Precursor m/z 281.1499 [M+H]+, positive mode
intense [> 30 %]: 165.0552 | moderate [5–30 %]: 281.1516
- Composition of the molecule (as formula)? C14H20N2O4
- Rings/DBs: 6
- Functional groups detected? amide; methoxy; primary amine; benzene ring; morpholine
- Resolved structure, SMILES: COc1cccc(C(=O)N2CCOC(CN)C2)c1OC
- Instrument: Bruker timsTOF Pro 2
- Energy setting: 20 eV
- Collision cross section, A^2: 161.7
